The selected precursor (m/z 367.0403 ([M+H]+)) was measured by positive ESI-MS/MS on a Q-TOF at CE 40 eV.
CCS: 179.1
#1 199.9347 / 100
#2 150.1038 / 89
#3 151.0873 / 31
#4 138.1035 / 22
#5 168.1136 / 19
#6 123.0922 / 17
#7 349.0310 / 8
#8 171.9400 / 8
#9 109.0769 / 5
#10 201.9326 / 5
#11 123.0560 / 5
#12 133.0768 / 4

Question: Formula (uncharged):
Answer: C14H15BrN4O3
Question: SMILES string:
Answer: Cn1ccnc1C1OCCC1NC(=O)c1c[nH]c(=O)c(Br)c1
Question: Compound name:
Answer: 5-bromo-N-[(2S,3S)-2-(1-methyl-1H-imidazol-2-yl)oxolan-3-yl]-6-oxo-1,6-dihydropyridine-3-carboxamide
